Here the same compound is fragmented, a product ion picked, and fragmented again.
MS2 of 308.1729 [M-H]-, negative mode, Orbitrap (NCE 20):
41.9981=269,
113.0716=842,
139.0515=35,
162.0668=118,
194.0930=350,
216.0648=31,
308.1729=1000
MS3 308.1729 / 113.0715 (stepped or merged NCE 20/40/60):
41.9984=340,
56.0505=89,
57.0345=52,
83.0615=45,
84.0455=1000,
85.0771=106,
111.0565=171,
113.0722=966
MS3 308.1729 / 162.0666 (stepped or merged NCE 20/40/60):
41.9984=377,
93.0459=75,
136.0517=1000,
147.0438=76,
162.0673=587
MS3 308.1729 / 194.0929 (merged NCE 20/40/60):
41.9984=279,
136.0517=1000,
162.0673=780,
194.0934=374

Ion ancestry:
C14H22N5O3-, minus C9H13N3O2 gives C5H9N2O-
C14H22N5O3-, minus C6H14N2O2 gives C8H8N3O-
C14H22N5O3-, minus C5H10N2O gives C9H12N3O2-
Question: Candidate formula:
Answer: C14H23N5O3
Question: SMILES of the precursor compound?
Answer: COCCn1nc(C)c(NC(=O)N2CCNC(=O)C2C)c1C
